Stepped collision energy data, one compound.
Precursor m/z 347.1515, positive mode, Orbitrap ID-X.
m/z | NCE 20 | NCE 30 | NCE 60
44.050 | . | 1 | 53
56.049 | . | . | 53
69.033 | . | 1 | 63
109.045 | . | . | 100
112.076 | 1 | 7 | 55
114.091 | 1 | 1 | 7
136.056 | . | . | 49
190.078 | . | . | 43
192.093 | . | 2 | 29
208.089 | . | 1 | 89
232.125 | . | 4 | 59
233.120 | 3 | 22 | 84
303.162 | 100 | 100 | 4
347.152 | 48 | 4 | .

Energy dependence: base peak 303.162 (C16H20FN4O+) at low CE -> 109.045 (C7H6F+) at high CE.
ADDUCT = [M+H]+
FRAGMENTS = 303.162 C16H20FN4O+; 233.120 C12H14FN4+; 192.093 C10H11FN3+; 190.078 C10H9FN3+; 112.076 C6H10NO+; 109.045 C7H6F+; 69.033 C4H5O+; 56.049 C3H6N+
FORMULA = C17H19FN4O3
SMILES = c1(Cc2nnc3n2CCN(C(=O)C(C)(C)C(=O)O)C3)ccccc1F
NAME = 3-{3-[(2-fluorophenyl)methyl]-5H,6H,7H,8H-[1,2,4]triazolo[4,3-a]pyrazin-7-yl}-2,2-dimethyl-3-oxopropanoic acid
